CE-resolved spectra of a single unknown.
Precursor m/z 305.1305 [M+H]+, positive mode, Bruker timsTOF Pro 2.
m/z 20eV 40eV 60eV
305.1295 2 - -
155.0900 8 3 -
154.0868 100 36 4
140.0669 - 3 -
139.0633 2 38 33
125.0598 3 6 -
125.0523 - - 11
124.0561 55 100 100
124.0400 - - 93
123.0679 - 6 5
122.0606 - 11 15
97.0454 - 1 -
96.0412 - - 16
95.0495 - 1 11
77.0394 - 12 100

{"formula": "C16H17FN2O3", "smiles": "COc1ccc(NC(=O)CNc2ccccc2F)c(OC)c1"}
